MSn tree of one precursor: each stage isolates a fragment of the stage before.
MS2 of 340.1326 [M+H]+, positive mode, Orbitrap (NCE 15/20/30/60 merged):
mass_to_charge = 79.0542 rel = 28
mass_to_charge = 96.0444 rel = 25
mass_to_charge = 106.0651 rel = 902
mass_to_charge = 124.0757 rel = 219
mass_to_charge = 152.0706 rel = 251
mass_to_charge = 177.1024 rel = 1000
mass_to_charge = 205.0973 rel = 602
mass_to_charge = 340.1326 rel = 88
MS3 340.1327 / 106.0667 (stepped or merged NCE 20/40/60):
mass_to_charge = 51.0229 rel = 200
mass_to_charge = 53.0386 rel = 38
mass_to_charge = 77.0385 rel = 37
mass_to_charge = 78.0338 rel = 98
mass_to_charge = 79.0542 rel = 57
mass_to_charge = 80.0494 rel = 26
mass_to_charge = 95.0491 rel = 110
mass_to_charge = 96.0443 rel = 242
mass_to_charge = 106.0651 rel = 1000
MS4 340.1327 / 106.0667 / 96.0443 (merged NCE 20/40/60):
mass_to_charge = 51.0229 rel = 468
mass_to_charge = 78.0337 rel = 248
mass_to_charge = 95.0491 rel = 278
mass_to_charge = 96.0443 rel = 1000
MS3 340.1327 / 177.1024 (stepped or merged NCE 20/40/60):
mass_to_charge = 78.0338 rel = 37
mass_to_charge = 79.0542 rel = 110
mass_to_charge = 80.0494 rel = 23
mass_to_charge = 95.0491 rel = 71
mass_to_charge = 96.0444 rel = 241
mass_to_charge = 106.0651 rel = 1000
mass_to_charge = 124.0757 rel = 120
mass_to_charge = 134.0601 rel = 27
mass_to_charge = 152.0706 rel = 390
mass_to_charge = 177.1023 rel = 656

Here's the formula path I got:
C15H22N3O4S+, minus C5H9NO3S gives C10H13N2O+
{"formula": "C15H21N3O4S", "smiles": "n1cccc(CC)c1C(=O)NC(C)C(=O)N1CCS(=O)(=O)CC1"}
